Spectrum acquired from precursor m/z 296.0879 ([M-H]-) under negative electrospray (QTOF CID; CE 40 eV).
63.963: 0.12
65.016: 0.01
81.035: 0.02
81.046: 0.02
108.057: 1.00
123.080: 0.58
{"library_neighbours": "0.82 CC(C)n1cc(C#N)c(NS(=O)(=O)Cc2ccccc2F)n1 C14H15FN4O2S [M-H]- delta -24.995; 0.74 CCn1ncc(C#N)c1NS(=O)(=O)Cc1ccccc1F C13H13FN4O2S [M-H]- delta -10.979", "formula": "C13H16FN3O2S", "fragments": "63.963 O2S-", "smiles": "c1cc(F)cc(CS(=O)(=O)Nc2ccnn2C(C)C)c1"}
